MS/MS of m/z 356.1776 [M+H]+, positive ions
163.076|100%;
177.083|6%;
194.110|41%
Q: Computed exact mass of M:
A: 355.1696
Q: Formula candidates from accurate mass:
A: C20H22FN3O2 (+2.0 ppm), C12H23F6N3O2 (+2.5 ppm), C19H27ClFNO2 (-3.1 ppm), C17H26ClF4N (+3.8 ppm), C15H20F3N7 (-8.2 ppm); 48 CHNOPSFCl formulas within 10 ppm
Q: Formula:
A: C20H22FN3O2
Q: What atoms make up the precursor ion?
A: C20H23FN3O2+
Q: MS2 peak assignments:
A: 194.110 C10H13FN3+, 177.083 C10H10FN2+, 163.076 C10H11O2+
Q: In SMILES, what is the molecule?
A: c1(CNC(C)c2ccc3c(c2)OCCO3)nc2c(F)cccc2n1CC
Q: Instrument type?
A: Bruker timsTOF Pro 2
Q: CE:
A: 20 eV
Q: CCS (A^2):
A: 174.5
